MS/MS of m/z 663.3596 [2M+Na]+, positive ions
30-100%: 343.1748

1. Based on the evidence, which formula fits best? C16H24N4O3
2. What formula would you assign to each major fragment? 343.1748 C16H24N4NaO3+
3. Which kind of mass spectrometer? Bruker timsTOF Pro 2
4. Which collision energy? 20/40/60 eV combined
5. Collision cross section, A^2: 249.0
